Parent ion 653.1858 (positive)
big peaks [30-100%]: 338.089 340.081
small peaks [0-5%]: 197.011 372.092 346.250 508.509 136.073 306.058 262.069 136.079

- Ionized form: [2M+Na]+
- Neutral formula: C13H18ClN3O4
- Putative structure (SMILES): COCC1(C(=O)O)CCCN1C(=O)c1nn(C)c(C)c1Cl
- Identity: 1-(4-chloro-1,5-dimethyl-1H-pyrazole-3-carbonyl)-2-(methoxymethyl)pyrrolidine-2-carboxylic acid
- MS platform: Bruker timsTOF Pro 2
- Which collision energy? 20/40/60 eV combined
- CCS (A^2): 245.4
